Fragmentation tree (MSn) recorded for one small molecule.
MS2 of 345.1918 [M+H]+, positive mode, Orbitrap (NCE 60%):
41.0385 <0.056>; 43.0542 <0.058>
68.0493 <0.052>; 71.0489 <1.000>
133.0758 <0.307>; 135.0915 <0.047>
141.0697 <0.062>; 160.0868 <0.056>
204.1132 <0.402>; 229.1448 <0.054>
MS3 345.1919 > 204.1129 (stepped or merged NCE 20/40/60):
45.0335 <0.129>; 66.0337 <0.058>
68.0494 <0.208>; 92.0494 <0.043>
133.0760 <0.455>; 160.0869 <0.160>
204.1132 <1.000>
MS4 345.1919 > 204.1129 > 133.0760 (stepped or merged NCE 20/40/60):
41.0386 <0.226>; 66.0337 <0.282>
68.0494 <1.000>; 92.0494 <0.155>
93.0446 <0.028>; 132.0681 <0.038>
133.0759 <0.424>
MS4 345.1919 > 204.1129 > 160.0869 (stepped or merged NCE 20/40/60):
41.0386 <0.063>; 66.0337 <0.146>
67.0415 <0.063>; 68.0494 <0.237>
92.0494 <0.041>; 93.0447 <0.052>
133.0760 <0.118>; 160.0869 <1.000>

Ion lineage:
C18H25N4O3+ -(C7H11NO2)-> C11H14N3O+ -(C3H5NO)-> C8H9N2+
C18H25N4O3+ -(C7H11NO2)-> C11H14N3O+ -(C2H4O)-> C9H10N3+
{"formula": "C18H24N4O3", "smiles": "Cc1cc(C(=O)N2CCN(C(=O)C3CCCO3)CC2)nc(C2CC2)n1"}
